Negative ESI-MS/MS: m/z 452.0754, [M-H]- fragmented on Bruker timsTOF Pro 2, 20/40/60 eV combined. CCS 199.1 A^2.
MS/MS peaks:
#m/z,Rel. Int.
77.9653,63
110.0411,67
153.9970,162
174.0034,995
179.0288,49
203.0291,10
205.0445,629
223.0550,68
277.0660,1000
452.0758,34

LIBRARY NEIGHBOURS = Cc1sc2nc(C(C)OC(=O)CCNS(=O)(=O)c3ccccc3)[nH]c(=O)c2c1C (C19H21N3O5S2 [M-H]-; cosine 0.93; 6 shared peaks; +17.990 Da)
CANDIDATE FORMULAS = C19H20FN3O5S2 (-0.4 ppm), C13H17ClF5N5O5 (-2.6 ppm), C16H19Cl2F6N3O (+3.8 ppm), C21H22Cl2FN3OS (-4.0 ppm); 324 CHNOPSFCl formulas within 10 ppm
FORMULA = C19H20FN3O5S2
PRECURSOR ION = C19H19FN3O5S2-
FRAGMENTS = 205.0445 C10H9N2OS-; 174.0034 C6H5FNO2S-; 153.9970 C6H4NO2S-
SMILES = Cc1c(C)sc2nc(C(C)OC(=O)CCNS(=O)(=O)c3ccccc3F)[nH]c(=O)c12
